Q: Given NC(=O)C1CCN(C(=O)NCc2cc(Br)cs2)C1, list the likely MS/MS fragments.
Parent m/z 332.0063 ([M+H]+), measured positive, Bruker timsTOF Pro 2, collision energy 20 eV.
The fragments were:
• 113.071,0.13 = C5H9N2O+
• 141.067,0.22 = C6H9N2O2+
• 170.092,0.05 = C7H12N3O2+
• 174.921,1.00 = C5H4BrS+
• 289.002,0.13 = C10H14BrN2OS+
• 290.997,0.16
